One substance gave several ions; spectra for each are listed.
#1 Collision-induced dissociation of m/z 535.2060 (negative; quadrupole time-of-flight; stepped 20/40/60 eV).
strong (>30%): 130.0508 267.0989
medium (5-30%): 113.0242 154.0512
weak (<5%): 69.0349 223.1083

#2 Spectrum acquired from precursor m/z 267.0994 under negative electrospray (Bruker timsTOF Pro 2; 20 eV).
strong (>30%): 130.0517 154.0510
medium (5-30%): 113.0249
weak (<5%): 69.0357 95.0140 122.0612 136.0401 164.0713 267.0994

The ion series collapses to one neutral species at 268.1066 from 535.2060 as [2M-H]-; 268.1067 from 267.0994 as [M-H]-.
Formula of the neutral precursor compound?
C12H16N2O5
Fragment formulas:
from the [M-H]- precursor, 154.0510 C7H8NO3-, 130.0517 C5H8NO3-, 113.0249 C5H5O3-, 95.0140 C5H3O2-, 69.0357 C4H5O-
Tentative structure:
Cc1noc(C)c1CC(=O)N1CCOCC1C(=O)O
